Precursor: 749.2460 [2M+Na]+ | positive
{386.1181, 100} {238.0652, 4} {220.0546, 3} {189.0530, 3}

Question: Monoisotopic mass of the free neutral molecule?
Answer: 363.1282
Question: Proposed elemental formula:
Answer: C19H19F2NO4
Question: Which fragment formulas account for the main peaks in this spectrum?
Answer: 220.0546 C10H9F2NNaO+
Question: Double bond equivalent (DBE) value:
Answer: 10
Question: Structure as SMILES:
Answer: COc1ccccc1CC(=O)N(CCC(=O)O)Cc1cccc(F)c1F
Question: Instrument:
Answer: Bruker timsTOF Pro 2
Question: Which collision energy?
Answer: 20/40/60 eV combined
Question: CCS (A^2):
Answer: 255.8
